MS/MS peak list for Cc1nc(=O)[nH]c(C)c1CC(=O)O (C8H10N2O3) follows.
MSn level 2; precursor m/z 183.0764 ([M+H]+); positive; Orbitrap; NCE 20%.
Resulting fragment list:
112.075 (26), 137.071 (118, C7H9N2O+), 165.066 (22, C8H9N2O2+), 183.076 (999, C8H11N2O3+)
